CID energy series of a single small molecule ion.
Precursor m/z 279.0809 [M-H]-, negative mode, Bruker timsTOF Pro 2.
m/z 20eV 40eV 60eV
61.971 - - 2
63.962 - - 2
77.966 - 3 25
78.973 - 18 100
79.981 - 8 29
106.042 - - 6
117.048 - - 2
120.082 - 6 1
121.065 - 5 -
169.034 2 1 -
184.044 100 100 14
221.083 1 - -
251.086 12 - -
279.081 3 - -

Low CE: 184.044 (C8H10NO2S-) most intense. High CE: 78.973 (HNO2S-) most intense.
1. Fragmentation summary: 251.086 C12H15N2O2S-, 184.044 C8H10NO2S-, 79.981 H2NO2S-, 78.973 HNO2S-, 77.966 NO2S-
2. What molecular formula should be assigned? C13H16N2O3S
3. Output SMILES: CCc1ccccc1S(=O)(=O)NCCc1cnoc1
